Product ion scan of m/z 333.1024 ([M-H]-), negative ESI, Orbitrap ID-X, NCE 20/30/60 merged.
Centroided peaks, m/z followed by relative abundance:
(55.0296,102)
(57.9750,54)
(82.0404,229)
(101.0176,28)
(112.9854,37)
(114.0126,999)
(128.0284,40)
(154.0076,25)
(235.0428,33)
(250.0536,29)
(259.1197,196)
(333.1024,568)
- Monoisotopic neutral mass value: 334.1100
- Precursor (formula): C15H17N4O3S-
- Note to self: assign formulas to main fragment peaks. 235.0428 C12H11O3S-, 128.0284 C4H6N3S-, 114.0126 C3H4N3S-, 82.0404 C3H4N3-, 57.9750 CNS-
- Propose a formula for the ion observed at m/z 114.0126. C3H4N3S-
- what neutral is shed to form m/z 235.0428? C3H6N4
- What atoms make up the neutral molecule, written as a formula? C15H18N4O3S
- double_bond_equivalents: 9
- Identify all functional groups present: ester, amide, thioether, benzene ring
- Candidate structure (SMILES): CC(C)OC(=O)c1cccc(NC(=O)CSc2nncn2C)c1
